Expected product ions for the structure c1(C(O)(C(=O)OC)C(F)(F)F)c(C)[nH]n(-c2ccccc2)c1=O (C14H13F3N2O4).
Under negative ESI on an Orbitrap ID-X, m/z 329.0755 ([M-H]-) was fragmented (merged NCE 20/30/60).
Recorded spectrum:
BIG PEAKS [> 30 %]: 68.9950 269.0529 297.0477
MID-SIZE PEAKS [5–30 %]: 141.0447 173.0705 199.0498 219.0561 259.0708 329.0742
SMALL PEAKS [≤ 5 %]: 80.0133 133.0397 172.0631
